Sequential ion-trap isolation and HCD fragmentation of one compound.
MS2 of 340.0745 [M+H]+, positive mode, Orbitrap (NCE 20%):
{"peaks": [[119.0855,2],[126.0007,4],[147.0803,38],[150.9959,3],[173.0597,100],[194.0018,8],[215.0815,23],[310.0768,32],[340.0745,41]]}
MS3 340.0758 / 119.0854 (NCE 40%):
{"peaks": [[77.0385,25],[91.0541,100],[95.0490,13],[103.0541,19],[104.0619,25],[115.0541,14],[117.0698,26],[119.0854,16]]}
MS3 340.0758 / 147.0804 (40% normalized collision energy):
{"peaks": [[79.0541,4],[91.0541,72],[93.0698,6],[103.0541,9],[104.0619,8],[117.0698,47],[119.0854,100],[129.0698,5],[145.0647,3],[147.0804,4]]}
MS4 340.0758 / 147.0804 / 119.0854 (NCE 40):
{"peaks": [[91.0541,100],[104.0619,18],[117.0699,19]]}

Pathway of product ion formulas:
C17H14N3O3S+, minus C8H3N3O3S gives C9H11+
C17H14N3O3S+, minus C7H3N3O2S gives C10H11O+, minus CO gives C9H11+
1. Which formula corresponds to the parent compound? C17H13N3O3S
2. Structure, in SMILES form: Cc1ccc2c(C)c(C(=O)Nc3nonc3-c3cccs3)oc2c1
